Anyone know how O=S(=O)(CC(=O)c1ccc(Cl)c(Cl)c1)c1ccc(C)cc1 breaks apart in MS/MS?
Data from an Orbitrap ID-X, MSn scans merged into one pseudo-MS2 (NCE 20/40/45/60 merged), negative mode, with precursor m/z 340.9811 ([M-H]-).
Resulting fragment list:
|Product m/z|relative abundance %|assignment|
|---:|---:|---:|
|59.9675|10|COS-|
|60.9753|17|CHOS-|
|103.9574|7|C2O3S-|
|107.0501|30||
|122.0197|3|C7H6S-|
|131.0501|4||
|147.0449|6||
|178.0093|2|C9H6O2S-|
|195.0118|100|C9H7O3S-|
|340.9811|34|C15H11Cl2O3S-|
